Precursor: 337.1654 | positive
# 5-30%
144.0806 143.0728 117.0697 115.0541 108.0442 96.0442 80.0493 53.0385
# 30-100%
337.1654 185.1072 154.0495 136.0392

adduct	[M+H]+
neutral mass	336.1586
formula	C19H20N4O2
precursor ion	C19H21N4O2+
fragments	185.1072 C12H13N2+; 136.0392 C7H6NO2+; 108.0442 C6H6NO+; 96.0442 C5H6NO+; 80.0493 C5H6N+
smiles	Cn1cc(-c2ccc(CCNC(=O)c3cccn(C)c3=O)cc2)cn1
name	1-methyl-N-{2-[4-(1-methyl-1H-pyrazol-4-yl)phenyl]ethyl}-2-oxo-1,2-dihydropyridine-3-carboxamide
instrument	Orbitrap ID-X, MSn scans merged into one pseudo-MS2
collision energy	merged NCE 20/30/40/60
